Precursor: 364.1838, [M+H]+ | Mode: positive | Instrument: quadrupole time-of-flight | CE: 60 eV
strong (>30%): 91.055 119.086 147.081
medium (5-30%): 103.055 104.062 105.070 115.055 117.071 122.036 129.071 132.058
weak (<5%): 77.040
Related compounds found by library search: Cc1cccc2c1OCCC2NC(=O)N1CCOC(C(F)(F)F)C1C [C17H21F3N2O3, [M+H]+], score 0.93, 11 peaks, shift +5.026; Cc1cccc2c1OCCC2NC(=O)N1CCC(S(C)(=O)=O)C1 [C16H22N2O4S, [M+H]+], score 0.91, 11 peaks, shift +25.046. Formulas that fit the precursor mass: C19H23F2N3O2 (+1.9 ppm), C16H30ClN3O2S (+4.9 ppm), C13H26ClN7O3 (-5.6 ppm), C12H28F3N5S2 (+7.4 ppm), C18H31Cl2NO2 (+9.2 ppm); 57 CHNOPSFCl formulas within 10 ppm. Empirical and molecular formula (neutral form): C19H23F2N3O2. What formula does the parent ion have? C19H24F2N3O2+. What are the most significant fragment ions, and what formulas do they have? 105.070 C8H9+. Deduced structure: Cc1cccc2c1OCCC2NC(=O)c1cnn(CC(C)C)c1C(F)F.
